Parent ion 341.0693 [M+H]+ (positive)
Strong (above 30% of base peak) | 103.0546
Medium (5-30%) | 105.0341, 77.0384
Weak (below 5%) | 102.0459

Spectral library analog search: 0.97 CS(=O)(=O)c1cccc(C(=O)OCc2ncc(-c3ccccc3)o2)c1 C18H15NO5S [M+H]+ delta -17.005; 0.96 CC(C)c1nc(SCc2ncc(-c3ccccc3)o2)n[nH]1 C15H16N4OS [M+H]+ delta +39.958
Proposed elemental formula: C14H11F3N4OS
Which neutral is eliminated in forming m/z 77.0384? C8H7F3N4OS
How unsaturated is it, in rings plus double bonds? 10
Give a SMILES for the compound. Cn1c(SCc2ncc(-c3ccccc3)o2)nnc1C(F)(F)F
Instrument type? Bruker timsTOF Pro 2
Energy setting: 60 eV
CCS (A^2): 174.8
